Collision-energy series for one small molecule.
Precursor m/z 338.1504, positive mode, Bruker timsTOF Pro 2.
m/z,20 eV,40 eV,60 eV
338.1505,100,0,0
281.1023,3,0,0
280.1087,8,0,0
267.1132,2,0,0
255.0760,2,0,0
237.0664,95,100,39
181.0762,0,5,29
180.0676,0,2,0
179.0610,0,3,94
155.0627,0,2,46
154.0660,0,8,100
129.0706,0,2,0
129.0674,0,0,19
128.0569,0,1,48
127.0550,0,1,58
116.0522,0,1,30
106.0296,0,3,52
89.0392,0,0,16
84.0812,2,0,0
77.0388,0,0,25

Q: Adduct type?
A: [M+H]+
Q: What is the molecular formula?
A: C19H19N3O3
Q: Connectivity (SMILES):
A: CC1CN(C(=O)c2cc(-c3ccco3)nn2-c2ccccc2)CCO1
Q: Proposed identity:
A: 4-[3-(furan-2-yl)-1-phenyl-1H-pyrazole-5-carbonyl]-2-methylmorpholine
